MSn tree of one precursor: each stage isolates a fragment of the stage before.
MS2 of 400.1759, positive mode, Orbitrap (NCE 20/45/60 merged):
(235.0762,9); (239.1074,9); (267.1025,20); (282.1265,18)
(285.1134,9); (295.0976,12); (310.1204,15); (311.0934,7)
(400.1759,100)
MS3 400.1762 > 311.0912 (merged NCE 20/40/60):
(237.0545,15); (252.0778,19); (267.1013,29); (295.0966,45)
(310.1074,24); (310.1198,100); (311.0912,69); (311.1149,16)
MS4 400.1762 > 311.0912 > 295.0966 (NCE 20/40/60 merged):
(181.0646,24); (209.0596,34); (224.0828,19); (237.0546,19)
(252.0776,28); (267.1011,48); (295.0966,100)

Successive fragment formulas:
C22H26NO6+ -(C4H11NO)-> C18H15O5+ -(O)-> C18H15O4+
What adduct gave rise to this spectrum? [M+H]+
Which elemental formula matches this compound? C22H25NO6
Identify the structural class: Hydrocarbon derivatives > Tropones
What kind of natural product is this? Alkaloids / Tyrosine alkaloids / Phenethylisoquinoline alkaloids
Common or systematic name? colchicine
Elucidated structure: COc1cc2c(c(OC)c1OC)-c1ccc(OC)c(=O)cc1C(NC(C)=O)CC2
